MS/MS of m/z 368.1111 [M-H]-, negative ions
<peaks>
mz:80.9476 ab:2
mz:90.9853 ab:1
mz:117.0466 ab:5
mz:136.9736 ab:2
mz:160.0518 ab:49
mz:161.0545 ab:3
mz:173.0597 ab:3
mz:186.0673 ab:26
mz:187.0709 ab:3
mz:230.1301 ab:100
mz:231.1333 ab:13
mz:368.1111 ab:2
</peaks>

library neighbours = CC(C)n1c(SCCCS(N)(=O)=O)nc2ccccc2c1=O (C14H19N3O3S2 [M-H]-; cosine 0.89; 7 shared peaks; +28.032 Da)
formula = C16H23N3O3S2
fragments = 117.0466 C7H5N2-
name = 3-{[3-(3-methylbutyl)-4-oxo-3,4-dihydroquinazolin-2-yl]sulfanyl}propane-1-sulfonamide
smiles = CC(C)CCn1c(SCCCS(N)(=O)=O)nc2ccccc2c1=O
instrument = Bruker timsTOF Pro 2
collision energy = 40 eV
ccs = 186.9
